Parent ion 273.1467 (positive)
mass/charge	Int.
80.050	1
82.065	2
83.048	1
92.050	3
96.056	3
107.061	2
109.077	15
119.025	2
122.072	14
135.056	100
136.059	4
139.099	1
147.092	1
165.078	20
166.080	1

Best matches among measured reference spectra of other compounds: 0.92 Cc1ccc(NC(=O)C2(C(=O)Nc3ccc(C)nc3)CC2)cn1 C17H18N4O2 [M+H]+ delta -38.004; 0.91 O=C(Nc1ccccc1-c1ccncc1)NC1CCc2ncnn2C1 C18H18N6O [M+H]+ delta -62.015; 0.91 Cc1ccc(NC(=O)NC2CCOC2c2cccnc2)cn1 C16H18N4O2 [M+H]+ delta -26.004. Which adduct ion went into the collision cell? [M+H]+. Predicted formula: C13H16N6O. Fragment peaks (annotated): 165.078 C7H9N4O+, 135.056 C7H7N2O+, 122.072 C6H8N3+, 109.077 C6H9N2+. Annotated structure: Cc1ccc(NC(=O)NC2CCc3ncnn3C2)cn1. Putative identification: 1-(6-methylpyridin-3-yl)-3-{5H,6H,7H,8H-[1,2,4]triazolo[1,5-a]pyridin-6-yl}urea. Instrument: Bruker timsTOF Pro 2. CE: 40 eV. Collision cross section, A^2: 171.6.
